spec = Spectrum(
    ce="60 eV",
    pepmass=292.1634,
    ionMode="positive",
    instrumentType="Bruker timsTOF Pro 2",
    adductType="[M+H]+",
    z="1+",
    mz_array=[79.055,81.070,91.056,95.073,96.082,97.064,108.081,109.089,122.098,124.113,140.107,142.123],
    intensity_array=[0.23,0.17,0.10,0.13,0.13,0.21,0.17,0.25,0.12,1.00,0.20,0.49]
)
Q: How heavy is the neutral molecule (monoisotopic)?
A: 291.1558
Q: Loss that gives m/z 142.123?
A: C5H5F3N2
Q: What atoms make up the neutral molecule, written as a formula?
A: C13H20F3N3O
Q: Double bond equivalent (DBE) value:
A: 4
Q: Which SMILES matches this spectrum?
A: CC(O)C1CCN(Cc2nccn2CC(F)(F)F)CC1
Q: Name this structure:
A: 1-(1-{[1-(2,2,2-trifluoroethyl)-1H-imidazol-2-yl]methyl}piperidin-4-yl)ethan-1-ol
